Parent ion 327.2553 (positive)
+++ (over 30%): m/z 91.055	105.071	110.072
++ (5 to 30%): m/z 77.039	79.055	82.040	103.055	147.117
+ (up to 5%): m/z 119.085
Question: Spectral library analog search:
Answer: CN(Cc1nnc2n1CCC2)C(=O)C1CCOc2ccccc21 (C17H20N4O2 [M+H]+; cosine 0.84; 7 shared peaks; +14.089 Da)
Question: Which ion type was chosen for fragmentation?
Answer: [M+H]+
Question: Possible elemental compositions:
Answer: C20H30N4 (+3.0 ppm), C19H34O4 (+7.1 ppm), C17H34N4S (-7.3 ppm); 7 CHNOPSFCl formulas within 10 ppm
Question: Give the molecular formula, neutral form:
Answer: C20H30N4
Question: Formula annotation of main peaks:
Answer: 147.117 C11H15+; 110.072 C5H8N3+; 105.071 C8H9+; 91.055 C7H7+; 82.040 C3H4N3+
Question: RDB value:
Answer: 8
Question: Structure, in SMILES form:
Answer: CC(C)Cc1ccc(CNC(c2nnc3n2CCC3)C(C)C)cc1
Question: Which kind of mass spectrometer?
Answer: Bruker timsTOF Pro 2
Question: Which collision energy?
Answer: 60 eV
Question: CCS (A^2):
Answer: 180.0
